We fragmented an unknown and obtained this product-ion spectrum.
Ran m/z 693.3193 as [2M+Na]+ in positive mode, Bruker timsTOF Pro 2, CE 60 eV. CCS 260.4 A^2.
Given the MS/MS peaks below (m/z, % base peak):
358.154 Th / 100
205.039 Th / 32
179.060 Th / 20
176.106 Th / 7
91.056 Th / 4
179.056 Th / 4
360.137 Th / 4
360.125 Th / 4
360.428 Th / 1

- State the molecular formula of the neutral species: C17H22FN3O3
- In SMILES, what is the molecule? COc1ccnc(CNC(=O)NCC23CC2COC32CCC2)c1F
